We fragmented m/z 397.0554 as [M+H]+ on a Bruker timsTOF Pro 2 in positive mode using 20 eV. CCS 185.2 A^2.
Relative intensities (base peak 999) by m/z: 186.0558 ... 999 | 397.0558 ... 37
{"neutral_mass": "396.0473", "formula": "C20H17BrN2O2", "rdbe": "13", "smiles": "Cn1cc(C(=O)NC2CC2c2ccccc2Br)c2ccccc2c1=O"}
